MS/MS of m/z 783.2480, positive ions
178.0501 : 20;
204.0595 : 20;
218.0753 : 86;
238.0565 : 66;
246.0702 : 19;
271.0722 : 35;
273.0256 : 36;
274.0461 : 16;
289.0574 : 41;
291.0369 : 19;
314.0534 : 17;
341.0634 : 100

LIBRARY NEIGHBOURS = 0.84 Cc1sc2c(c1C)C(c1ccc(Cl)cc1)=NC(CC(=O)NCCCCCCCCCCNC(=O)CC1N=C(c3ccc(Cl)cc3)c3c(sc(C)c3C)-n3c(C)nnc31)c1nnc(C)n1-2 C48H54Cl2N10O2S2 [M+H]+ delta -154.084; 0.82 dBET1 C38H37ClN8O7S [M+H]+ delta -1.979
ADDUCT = [M+H]+
FORMULA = C39H39ClN8O6S
FRAGMENTS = 246.0702 C12H12N3OS+; 218.0753 C11H12N3S+; 204.0595 C10H10N3S+
SMILES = Cc1sc2c(c1C)C(c1ccc(Cl)cc1)=NC(CC(=O)NCCCCCC(=O)NCc1cccc3c1C(=O)N(C1CCC(=O)NC1=O)C3=O)c1nnc(C)n1-2
NAME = PROTAC BET Degrader-10
INSTRUMENT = Orbitrap ID-X
COLLISION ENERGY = 60% (normalized)
